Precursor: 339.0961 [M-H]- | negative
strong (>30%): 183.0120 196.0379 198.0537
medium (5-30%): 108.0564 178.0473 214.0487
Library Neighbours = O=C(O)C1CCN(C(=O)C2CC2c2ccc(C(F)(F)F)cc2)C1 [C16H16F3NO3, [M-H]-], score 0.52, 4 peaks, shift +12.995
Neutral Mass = 340.1035
Candidate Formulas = C16H15F3N2O3 (-0.3 ppm), C11H21N2O8P (-0.5 ppm), C8H19F3N4O5S (+1.6 ppm); 46 CHNOPSFCl formulas within 5 ppm
Formula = C16H15F3N2O3
Fragments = 214.0487 C10H7F3NO-; 198.0537 C10H7F3N-; 196.0379 C10H5F3N-; 178.0473 C10H6F2N-
Rdbe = 9
Smiles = Cn1c(C(=O)N2CCC(C(=O)O)C2)cc2cc(C(F)(F)F)ccc21
Instrument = Orbitrap ID-X
Collision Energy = NCE 60%
